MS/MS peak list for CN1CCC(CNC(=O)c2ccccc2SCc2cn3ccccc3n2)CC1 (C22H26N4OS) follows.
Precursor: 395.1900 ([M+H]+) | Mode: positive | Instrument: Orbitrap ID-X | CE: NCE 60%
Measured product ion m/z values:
(131.0600, 100) C8H7N2+, (112.1117, 11) C7H14N+, (105.0444, 10), (132.0678, 4) C8H8N2+
